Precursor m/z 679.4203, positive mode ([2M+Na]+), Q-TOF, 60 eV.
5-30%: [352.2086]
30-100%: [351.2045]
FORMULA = C20H28N2O2
FRAGMENTS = 351.2045 C20H28N2NaO2+
